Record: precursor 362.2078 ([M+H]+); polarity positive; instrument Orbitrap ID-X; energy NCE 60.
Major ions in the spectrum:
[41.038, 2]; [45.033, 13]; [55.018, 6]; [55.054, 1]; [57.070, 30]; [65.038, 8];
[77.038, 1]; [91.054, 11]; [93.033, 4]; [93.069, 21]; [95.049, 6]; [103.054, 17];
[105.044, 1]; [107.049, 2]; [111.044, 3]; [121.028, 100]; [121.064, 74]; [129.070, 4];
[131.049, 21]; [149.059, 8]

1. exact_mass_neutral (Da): 361.2002
2. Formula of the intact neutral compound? C19H27N3O4
3. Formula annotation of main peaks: 121.064 C8H9O+; 121.028 C7H5O2+; 57.070 C4H9+
4. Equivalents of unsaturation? 8
5. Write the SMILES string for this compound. C(=O)(c1ccccc1OCC)N(C)Cc1nc(C(C)OCC(C)C)no1
